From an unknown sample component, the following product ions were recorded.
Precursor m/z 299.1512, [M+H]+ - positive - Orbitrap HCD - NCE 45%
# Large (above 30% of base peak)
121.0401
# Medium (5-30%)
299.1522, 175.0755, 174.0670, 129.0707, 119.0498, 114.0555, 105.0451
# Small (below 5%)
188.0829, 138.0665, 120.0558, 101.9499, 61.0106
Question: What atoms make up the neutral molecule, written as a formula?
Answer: C16H18N4O2
Question: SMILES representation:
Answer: O=C1NCCC1(c1nc(-c2ccncc2)no1)C1CCCC1
